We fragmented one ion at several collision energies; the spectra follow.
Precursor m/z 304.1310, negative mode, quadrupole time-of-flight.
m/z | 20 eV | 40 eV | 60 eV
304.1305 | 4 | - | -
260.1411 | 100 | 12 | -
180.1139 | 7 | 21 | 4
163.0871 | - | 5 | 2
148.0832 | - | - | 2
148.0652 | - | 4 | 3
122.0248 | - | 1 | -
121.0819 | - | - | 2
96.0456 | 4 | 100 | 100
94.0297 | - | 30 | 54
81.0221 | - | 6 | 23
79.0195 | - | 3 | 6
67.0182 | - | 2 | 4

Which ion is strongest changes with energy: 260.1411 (C14H18N3O2-) at the low end, 96.0456 (C5H6NO-) at the high end.
Question: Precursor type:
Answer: [M-H]-
Question: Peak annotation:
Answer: 260.1411 C14H18N3O2-; 180.1139 C9H14N3O-; 96.0456 C5H6NO-; 94.0297 C5H4NO-
Question: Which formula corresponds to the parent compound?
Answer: C15H19N3O4
Question: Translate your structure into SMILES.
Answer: c1(C(C)C(=O)NCc2ccc(C(=O)O)o2)c(C)nn(C)c1C
